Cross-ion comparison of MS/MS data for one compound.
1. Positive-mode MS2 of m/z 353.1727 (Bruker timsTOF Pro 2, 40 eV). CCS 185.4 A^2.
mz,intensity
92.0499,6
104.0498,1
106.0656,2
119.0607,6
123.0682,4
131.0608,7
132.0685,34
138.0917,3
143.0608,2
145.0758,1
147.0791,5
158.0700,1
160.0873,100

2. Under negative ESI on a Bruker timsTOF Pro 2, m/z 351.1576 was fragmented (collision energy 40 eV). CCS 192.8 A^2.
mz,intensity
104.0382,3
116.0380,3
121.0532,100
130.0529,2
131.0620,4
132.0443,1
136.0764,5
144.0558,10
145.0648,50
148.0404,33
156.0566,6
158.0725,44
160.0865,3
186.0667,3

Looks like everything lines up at 352.1654 from 353.1727 as [M+H]+, 352.1649 from 351.1576 as [M-H]- neutral.
{"formula": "C18H20N6O2", "fragments": "from the [M-H]- precursor, 148.0404 C8H6NO2-, 144.0558 C8H6N3-, 136.0764 C8H10NO-, 131.0620 C8H7N2-", "smiles": "COc1ccc(C)cc1NC(=O)CNc1cccc(-n2nnnc2C)c1", "name": "N-(2-methoxy-5-methylphenyl)-2-{[3-(5-methyl-1H-1,2,3,4-tetrazol-1-yl)phenyl]amino}acetamide"}
